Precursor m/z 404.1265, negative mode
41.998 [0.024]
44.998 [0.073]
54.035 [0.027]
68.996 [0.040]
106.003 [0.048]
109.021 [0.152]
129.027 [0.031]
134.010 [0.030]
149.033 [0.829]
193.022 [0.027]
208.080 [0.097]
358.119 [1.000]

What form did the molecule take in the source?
[M+HCOO]-
What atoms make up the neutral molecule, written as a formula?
C16H20F3N3OS
Identified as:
Penthiopyrad
What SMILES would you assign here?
C(C)(CC(C)C)c1sccc1NC(=O)c1cn(C)nc1C(F)(F)F
Instrument:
Orbitrap ID-X, MSn scans merged into one pseudo-MS2
Energy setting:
merged NCE 15/20/40/60
